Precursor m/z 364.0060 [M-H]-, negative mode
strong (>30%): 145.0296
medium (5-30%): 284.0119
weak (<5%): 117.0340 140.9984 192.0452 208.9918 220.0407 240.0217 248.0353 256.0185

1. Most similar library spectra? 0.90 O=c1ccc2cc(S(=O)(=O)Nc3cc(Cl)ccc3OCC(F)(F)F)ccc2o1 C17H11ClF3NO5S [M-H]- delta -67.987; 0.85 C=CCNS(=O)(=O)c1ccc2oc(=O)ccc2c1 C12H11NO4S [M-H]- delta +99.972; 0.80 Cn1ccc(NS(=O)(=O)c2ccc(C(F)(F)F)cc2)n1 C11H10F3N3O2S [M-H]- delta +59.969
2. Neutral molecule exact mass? 365.0125
3. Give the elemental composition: C16H12ClNO5S
4. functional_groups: methoxy, aniline nitrogen, sulfonamide, benzene ring, aryl chloride
5. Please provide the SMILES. COc1ccc(Cl)cc1NS(=O)(=O)c1ccc2oc(=O)ccc2c1
6. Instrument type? Bruker timsTOF Pro 2
7. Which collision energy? 60 eV
8. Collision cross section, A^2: 178.5
